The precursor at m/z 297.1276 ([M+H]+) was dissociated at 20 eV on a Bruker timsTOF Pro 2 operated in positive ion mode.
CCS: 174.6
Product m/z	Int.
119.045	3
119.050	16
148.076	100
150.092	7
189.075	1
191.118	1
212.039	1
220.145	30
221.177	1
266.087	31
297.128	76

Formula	C14H20N2O3S
Smiles	CNC(=O)c1cccc(CN2CCCS(=O)(=O)CC2)c1
Name	3-[(1,1-dioxo-1lambda6,4-thiazepan-4-yl)methyl]-N-methylbenzamide
